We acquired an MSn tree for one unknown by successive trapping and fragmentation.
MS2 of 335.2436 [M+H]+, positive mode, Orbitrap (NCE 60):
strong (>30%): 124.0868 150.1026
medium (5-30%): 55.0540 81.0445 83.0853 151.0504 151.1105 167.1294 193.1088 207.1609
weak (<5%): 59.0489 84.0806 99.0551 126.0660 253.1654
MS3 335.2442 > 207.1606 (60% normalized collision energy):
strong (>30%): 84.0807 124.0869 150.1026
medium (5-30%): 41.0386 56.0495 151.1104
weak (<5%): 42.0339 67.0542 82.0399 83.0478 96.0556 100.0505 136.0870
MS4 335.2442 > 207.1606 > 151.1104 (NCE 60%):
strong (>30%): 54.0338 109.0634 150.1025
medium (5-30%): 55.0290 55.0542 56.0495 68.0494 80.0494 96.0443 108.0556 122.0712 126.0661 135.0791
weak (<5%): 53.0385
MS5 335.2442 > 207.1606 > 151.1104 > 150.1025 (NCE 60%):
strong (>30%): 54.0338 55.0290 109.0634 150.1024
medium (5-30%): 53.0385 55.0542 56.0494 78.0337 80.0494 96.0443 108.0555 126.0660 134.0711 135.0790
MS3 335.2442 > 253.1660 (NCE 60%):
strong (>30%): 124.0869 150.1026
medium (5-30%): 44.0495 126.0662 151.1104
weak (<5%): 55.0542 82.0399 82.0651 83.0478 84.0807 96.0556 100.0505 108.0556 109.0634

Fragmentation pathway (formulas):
C18H31N4O2+ -(C7H12O2)-> C11H19N4+ -(C3H6N)-> C8H13N3+ -(H)-> C8H12N3+
C18H31N4O2+ -(C6H10)-> C12H21N4O2+
Which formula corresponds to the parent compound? C18H30N4O2
Compound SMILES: CCC(OC1CCCCC1)C(=O)NC(C)c1nnc2n1CCCC2
